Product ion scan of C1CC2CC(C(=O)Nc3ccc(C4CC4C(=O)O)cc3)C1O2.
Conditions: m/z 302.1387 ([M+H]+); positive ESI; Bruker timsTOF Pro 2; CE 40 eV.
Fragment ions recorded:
strong (>30%): 79.0546 81.0339 97.0651 130.0661 132.0816 134.0609 160.0763 176.0717
Ion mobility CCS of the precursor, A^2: 179.3
